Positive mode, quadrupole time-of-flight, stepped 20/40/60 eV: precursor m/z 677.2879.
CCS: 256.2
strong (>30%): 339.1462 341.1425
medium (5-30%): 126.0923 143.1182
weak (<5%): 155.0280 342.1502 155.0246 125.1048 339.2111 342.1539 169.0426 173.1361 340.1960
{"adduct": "[2M+H]+", "formula": "C17H23ClN2O3", "fragments": "339.1462 C17H24ClN2O3+; 143.1182 C7H15N2O+; 126.0923 C7H12NO+", "smiles": "COc1ccc(CCC(=O)N2CCC(CC(N)=O)CC2)cc1Cl"}
